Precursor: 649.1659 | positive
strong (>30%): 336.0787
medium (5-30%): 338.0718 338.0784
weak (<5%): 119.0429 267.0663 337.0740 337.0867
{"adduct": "[2M+Na]+", "neutral_mass": "313.0881", "formula": "C15H17ClFNO3", "instrument": "Bruker timsTOF Pro 2", "collision_energy": "40 eV", "ccs": "238.9"}
